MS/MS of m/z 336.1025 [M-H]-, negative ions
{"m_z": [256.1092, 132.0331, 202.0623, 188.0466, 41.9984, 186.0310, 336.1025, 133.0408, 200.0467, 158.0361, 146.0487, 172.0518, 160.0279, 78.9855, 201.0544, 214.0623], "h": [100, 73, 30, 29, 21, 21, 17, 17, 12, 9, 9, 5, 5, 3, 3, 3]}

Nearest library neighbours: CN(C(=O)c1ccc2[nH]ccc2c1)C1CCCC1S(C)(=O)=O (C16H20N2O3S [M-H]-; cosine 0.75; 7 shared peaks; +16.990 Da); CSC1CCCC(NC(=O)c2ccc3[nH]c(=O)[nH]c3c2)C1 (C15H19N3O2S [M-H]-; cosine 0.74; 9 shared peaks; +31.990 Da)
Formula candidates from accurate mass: C15H19N3O4S (+0.4 ppm), C13H21FNO6P (+2.1 ppm), C8H16F5N7S (-3.1 ppm), C8H22ClFN5O4P (+4.7 ppm); 38 CHNOPSFCl formulas within 5 ppm
Which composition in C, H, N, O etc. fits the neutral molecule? C15H19N3O4S
Which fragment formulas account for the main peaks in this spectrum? 256.1092 C14H14N3O2-, 202.0623 C10H8N3O2-, 132.0331 C7H4N2O-
Proposed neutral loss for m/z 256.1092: CH4O2S
What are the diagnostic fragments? 41.9984 = cyanate
Which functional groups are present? amide, sulfone, benzene ring, imidazole
Proposed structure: CS(=O)(=O)C1CCCN(C(=O)c2ccc3[nH]c(=O)[nH]c3c2)CC1
Instrument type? Orbitrap ID-X, MSn scans merged into one pseudo-MS2
Collision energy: merged NCE 20/40/45/60
